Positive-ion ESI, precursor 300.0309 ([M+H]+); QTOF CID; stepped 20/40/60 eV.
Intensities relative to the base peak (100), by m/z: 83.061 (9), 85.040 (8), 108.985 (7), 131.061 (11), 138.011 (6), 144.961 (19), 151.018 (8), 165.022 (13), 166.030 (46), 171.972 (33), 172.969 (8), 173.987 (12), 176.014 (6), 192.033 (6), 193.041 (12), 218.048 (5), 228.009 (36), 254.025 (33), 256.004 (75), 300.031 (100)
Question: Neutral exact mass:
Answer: 299.0228
Question: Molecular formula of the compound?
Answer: C12H11Cl2N3O2
Question: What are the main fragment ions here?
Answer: 256.004 C10H8Cl2N3O+; 254.025 C11H10Cl2N3+; 228.009 C9H8Cl2N3+; 218.048 C11H9ClN3+; 144.961 C6H3Cl2+; 108.985 C6H2Cl+
Question: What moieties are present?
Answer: amide, alcohol, benzene ring, pyrazole, aryl chloride
Question: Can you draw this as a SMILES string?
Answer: CC(O)C(=O)Nc1cnn(-c2ccc(Cl)cc2Cl)c1
